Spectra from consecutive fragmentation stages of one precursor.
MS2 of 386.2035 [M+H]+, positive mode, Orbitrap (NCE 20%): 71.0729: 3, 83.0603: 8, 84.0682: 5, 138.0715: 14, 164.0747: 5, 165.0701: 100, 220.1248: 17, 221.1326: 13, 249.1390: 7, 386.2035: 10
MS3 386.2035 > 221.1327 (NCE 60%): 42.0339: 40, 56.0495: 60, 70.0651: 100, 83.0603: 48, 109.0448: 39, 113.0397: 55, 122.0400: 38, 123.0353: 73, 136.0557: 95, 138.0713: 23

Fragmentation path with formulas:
C25H25FN3+ -(C8H8FN3)-> C17H17+
Formula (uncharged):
C25H24FN3
Give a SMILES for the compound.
CC(=NN1CCN(C2c3ccccc3-c3ccccc32)CC1)c1ccc(F)cc1
